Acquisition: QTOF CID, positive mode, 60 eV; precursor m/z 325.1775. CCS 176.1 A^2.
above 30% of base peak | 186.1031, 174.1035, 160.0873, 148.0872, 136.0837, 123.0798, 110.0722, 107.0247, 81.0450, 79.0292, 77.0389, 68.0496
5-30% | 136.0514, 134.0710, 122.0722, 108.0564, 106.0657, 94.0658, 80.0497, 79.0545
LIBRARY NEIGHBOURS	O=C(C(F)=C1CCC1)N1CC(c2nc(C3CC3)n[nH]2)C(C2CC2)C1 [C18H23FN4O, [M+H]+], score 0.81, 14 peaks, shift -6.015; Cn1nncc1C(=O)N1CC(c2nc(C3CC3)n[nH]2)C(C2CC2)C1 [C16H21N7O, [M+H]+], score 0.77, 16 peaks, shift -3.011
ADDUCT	[M+H]+
CANDIDATE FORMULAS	C17H20N6O (+1.1 ppm), C13H28N2O5S (-5.1 ppm), C17H25FN2OS (+9.4 ppm); 33 CHNOPSFCl formulas within 10 ppm
FORMULA	C17H20N6O
PRECURSOR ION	C17H21N6O+
SMILES	O=C(c1cccnn1)N1CC(c2nc(C3CC3)n[nH]2)C(C2CC2)C1
